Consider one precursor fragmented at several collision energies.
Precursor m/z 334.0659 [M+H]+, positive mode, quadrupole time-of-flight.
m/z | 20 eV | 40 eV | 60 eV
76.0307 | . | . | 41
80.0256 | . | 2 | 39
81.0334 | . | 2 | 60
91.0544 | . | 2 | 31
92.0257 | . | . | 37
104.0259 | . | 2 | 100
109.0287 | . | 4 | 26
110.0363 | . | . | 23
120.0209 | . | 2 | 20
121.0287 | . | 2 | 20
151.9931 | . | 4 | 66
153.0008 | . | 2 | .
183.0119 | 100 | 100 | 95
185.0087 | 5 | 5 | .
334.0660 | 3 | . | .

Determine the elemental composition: C15H12FN3O3S. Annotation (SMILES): CS(=O)(=O)c1ccccc1C(=O)Nc1nc2ccc(F)cc2[nH]1.
